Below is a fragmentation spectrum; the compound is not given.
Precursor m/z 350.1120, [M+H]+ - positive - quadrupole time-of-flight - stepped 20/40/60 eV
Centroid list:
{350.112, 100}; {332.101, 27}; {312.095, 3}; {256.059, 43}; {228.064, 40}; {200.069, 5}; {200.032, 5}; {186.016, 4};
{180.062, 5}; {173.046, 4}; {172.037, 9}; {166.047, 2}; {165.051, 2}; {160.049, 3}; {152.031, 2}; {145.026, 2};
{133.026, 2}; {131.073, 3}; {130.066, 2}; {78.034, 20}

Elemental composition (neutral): C17H14F3N3O2. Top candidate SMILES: c1(NC(=O)c2cc(N3CCCC3=O)cc(C(F)(F)F)c2)ccccn1.
